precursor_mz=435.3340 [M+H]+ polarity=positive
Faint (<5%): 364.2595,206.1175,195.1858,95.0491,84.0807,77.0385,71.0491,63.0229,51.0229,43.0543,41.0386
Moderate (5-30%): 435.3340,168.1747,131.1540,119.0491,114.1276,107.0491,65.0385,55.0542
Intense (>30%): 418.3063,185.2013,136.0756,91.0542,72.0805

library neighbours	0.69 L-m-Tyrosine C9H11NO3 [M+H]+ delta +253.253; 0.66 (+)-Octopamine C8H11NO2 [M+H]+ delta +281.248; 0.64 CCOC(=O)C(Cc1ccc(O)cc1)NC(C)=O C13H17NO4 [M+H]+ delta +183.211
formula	C24H42N4O3
fragments	418.3063 C24H40N3O3+; 185.2013 C11H25N2+; 136.0756 C8H10NO+; 91.0542 C7H7+; 72.0805 C4H10N+
diagnostic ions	136.0756 = tyrosine immonium, 107.0491 = hydroxybenzyl, 91.0542 = benzyl/tropylium
name	Philanthotoxin-74
smiles	CCCC(=O)NC(Cc1ccc(O)cc1)C(=O)NCCCCCCCNCCCCN
instrument	Orbitrap ID-X, MSn scans merged into one pseudo-MS2
collision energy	merged NCE 20/30/40/60
